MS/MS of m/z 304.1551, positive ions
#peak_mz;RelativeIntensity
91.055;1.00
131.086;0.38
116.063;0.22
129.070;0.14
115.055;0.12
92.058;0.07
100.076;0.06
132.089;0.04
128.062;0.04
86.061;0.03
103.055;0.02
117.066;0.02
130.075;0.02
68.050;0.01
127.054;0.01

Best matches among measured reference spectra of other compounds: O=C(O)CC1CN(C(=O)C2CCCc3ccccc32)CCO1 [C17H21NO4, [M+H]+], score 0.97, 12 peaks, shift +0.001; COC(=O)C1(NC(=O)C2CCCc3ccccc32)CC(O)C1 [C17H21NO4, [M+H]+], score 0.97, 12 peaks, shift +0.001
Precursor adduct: [M+H]+
Which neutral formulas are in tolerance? C17H21NO4 (+2.5 ppm), C15H23F2NOS (+3.2 ppm), C15H26FNS2 (-4.1 ppm), C15H18FN5O (-5.7 ppm), C7H20ClF2N9 (-6.6 ppm); 23 CHNOPSFCl formulas within 10 ppm
What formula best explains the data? C17H21NO4
Which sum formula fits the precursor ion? C17H22NO4+
m/z 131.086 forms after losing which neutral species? C7H11NO4
Any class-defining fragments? 91.055 = benzyl/tropylium
2D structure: COC1(C(=O)O)CCN(C(=O)C2CCc3ccccc3C2)C1
Best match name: 3-methoxy-1-(1,2,3,4-tetrahydronaphthalene-2-carbonyl)pyrrolidine-3-carboxylic acid
MS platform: Bruker timsTOF Pro 2
Energy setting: 60 eV
CCS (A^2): 171.0
